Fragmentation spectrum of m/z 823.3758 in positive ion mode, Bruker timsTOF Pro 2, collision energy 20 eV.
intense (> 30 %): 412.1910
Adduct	[2M+H]+
Neutral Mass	411.1828
Formula	C19H29N3O5S
